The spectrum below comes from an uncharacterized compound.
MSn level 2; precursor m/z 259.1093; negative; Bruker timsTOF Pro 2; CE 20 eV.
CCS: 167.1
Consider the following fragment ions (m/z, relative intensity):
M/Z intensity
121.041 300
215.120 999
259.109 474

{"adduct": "[M-H]-", "precursor_ion": "C14H15N2O3-", "neutral_losses": "CO2 (carbon dioxide) to 215.120", "formula": "C14H16N2O3", "smiles": "O=C(O)C1CN(C(=O)c2ccccn2)CC1C1CC1", "name": "rac-(3R,4R)-4-cyclopropyl-1-(pyridine-2-carbonyl)pyrrolidine-3-carboxylic acid"}
